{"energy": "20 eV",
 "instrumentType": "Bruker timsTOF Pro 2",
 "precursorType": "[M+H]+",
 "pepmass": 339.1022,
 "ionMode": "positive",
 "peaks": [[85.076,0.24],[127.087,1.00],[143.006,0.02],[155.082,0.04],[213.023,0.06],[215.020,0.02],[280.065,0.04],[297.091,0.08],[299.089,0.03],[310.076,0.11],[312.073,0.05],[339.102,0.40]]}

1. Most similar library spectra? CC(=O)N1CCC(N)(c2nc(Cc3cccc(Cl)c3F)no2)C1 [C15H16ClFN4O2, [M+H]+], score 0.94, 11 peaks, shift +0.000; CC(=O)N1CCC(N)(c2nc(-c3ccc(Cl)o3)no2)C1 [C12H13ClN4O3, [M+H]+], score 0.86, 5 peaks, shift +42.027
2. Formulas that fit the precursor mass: C15H16ClFN4O2 (+1.0 ppm), C23H14O3 (+1.9 ppm), C15H18N2O5S (+3.8 ppm), C8H13ClF2N10O (+5.6 ppm), C21H13F3O (+9.1 ppm); 92 CHNOPSFCl formulas within 10 ppm
3. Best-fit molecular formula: C15H16ClFN4O2
4. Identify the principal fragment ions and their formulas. 310.076 C14H14ClFN3O2+; 297.091 C13H15ClFN4O+; 213.023 C9H7ClFN2O+; 127.087 C6H11N2O+; 85.076 C4H9N2+
5. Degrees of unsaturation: 9
6. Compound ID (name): 1-(3-amino-3-{3-[(2-chloro-6-fluorophenyl)methyl]-1,2,4-oxadiazol-5-yl}pyrrolidin-1-yl)ethan-1-one
7. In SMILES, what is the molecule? CC(=O)N1CCC(N)(c2nc(Cc3c(F)cccc3Cl)no2)C1
